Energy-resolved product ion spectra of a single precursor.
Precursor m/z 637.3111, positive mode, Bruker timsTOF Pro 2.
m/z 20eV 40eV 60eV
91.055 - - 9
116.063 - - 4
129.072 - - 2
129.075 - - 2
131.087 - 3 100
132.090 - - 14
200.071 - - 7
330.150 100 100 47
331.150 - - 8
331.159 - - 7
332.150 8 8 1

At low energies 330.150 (C17H25NNaO2S+) dominates the spectrum; 131.087 (C10H11+) does so at high energies.
1. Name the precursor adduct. [2M+Na]+
2. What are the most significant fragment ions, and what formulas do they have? 330.150 C17H25NNaO2S+; 131.087 C10H11+
3. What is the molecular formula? C17H25NO2S
4. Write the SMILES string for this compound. N(C(c1ccccc1)C1CC1)S(=O)(=O)CC1CCCCC1
